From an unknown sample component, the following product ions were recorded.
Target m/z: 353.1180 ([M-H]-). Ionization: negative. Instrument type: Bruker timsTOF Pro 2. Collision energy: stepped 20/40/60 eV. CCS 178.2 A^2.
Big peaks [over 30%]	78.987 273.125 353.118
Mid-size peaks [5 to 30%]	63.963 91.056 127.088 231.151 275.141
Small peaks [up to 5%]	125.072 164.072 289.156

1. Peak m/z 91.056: C7H7-
2. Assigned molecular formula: C16H22N2O5S
3. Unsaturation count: 7
4. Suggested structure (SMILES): c1(CCNC(=O)C2CCCCN2S(C)(=O)=O)cccc(C(=O)O)c1
